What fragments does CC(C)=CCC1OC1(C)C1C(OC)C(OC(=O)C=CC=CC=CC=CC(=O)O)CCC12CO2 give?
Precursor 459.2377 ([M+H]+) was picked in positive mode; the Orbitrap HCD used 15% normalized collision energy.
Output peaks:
**dominant [over 30%]** 177.0548 [C10H9O3+] 215.1433 [C15H19O+] 233.1539 [C15H21O2+]
**intermediate [5 to 30%]** 91.0540 [C7H7+] 125.0959 [C8H13O+] 131.0488 [C9H7O+] 149.0599 [C9H9O2+] 187.1480 [C14H19+] 197.1328 247.1690 [C16H23O2+] 265.1801 [C16H25O3+]
